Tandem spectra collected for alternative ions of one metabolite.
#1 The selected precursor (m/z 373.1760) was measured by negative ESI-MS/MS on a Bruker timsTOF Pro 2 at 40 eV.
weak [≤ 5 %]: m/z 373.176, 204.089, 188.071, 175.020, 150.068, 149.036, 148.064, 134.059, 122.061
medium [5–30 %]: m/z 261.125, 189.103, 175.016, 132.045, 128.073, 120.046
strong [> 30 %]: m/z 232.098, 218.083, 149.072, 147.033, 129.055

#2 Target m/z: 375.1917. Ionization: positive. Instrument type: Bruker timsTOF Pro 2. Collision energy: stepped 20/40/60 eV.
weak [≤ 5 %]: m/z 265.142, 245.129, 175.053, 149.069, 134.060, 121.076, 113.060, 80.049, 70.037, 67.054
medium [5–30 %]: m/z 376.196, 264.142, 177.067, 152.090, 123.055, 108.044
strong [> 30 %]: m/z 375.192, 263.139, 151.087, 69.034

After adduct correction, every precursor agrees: 374.1833 from 373.1760 as [M-H]-, 374.1844 from 375.1917 as [M+H]+.
1. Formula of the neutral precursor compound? C20H26N2O5
2. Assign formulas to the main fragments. from the [M+H]+ precursor, 263.139 C14H19N2O3+, 177.067 C9H9N2O2+, 151.087 C8H11N2O+, 108.044 C6H6NO+, 69.034 C4H5O+
3. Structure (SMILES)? O=C(CC1CCOC1)Nc1cccc2c1OCCN2C(=O)CC1CCOC1
